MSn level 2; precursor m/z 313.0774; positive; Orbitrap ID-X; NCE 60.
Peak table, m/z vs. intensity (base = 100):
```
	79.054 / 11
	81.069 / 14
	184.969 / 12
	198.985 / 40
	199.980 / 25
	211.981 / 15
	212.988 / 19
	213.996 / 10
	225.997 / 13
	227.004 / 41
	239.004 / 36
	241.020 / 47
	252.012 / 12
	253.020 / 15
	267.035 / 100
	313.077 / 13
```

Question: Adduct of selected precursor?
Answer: [M+H]+
Question: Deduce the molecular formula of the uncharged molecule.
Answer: C14H17ClN2O2S
Question: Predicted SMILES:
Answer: c1cc(Cl)c2sc(N3CCCC(CO)C3)nc2c1OC
Question: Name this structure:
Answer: [1-(7-chloro-4-methoxy-1,3-benzothiazol-2-yl)piperidin-3-yl]methanol
